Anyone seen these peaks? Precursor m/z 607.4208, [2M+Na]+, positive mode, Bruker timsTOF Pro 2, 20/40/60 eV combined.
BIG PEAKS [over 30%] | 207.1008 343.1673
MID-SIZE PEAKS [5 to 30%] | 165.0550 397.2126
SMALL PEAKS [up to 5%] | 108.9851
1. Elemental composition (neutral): C17H28N2O2
